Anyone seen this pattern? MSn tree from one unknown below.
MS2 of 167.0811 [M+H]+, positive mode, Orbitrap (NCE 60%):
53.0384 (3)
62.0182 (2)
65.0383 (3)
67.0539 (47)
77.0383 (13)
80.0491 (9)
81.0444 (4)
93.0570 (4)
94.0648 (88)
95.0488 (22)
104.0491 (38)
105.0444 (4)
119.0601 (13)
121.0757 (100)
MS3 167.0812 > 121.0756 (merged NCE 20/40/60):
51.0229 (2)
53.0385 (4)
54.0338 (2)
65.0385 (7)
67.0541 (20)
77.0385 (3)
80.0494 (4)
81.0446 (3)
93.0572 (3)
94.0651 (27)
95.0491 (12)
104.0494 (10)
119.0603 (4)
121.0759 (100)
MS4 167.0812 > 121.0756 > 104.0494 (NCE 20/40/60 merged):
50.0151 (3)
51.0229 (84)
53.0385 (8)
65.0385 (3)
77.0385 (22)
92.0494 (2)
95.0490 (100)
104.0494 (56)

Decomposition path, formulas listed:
C8H11N2O2+ -(CH2O2)-> C7H9N2+ -(H3N)-> C7H6N+
FORMULA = C8H10N2O2
SMILES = O=C(O)C1CCCc2[nH]cnc21
